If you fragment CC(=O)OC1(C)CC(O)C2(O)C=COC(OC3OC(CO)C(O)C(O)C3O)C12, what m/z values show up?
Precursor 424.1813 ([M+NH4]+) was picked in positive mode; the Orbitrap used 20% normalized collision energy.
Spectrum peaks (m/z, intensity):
149.060:10 167.070:100
